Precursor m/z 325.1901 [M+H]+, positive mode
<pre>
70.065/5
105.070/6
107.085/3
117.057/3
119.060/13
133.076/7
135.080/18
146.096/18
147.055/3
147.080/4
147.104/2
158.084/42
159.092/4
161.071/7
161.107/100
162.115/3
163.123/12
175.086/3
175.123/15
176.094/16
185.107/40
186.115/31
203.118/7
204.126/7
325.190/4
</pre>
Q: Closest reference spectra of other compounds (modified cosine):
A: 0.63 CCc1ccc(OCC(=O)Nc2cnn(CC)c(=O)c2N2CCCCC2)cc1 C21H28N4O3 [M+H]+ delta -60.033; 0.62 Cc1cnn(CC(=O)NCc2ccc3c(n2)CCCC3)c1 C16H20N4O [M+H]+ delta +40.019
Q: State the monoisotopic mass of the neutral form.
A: 324.1838
Q: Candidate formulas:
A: C17H28ClF3 (-1.0 ppm), C20H24N2O2 (-2.9 ppm), C12H26ClFN6O (-3.8 ppm); 13 CHNOPSFCl formulas within 5 ppm
Q: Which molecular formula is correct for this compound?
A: C20H24N2O2
Q: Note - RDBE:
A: 10
Q: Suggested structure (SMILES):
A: Cc1cccc(OCC(=O)Nc2ccccc2N2CCCC2)c1C
Q: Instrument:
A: Orbitrap ID-X
Q: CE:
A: 45% (normalized)
